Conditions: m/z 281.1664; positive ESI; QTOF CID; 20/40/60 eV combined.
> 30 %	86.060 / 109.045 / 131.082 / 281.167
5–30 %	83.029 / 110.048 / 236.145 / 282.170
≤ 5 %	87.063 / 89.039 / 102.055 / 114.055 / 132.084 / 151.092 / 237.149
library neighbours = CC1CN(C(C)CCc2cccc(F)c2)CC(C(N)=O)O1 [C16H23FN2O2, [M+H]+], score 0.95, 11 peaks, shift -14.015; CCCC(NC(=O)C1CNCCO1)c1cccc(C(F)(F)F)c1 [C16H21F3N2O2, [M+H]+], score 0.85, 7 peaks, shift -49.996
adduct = [M+H]+
candidate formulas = C16H25O2P (-0.3 ppm), C17H25ClO (-1.0 ppm), C15H21FN2O2 (+1.5 ppm), C14H26ClFO2 (-5.0 ppm), C10H24N4O3S (+7.9 ppm); 12 CHNOPSFCl formulas within 10 ppm
formula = C15H21FN2O2
groups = amide; tertiary amine; benzene ring; morpholine; aryl fluoride
smiles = CC(CCc1cccc(F)c1)N1CCOC(C(N)=O)C1
name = 4-[4-(3-fluorophenyl)butan-2-yl]morpholine-2-carboxamide
